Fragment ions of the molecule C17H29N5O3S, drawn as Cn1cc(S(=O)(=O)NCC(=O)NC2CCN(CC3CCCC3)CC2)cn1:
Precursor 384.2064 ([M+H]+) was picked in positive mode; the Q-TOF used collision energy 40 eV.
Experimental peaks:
166.1594 999 C11H20N+; 98.0974 370 C6H12N+; 384.2075 344 C17H30N5O3S+; 84.0820 125 C5H10N+; 164.1440 64 C11H18N+; 145.0075 55 C4H5N2O2S+; 239.1996 47; 193.1705 45 C12H21N2+; 174.0335 44; 285.1023 43 C11H17N4O3S+; 83.0866 33 C6H11+; 245.1329 23; 201.0448 22; 302.1331 21
